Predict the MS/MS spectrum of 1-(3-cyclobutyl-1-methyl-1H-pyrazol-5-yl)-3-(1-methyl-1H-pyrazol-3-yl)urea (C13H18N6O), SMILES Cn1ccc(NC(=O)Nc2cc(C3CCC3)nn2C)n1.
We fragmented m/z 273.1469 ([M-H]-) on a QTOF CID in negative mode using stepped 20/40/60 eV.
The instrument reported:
> 81.033[15]
> 96.057[4]
> 107.048[14]
> 122.072[35]
> 150.104[100]
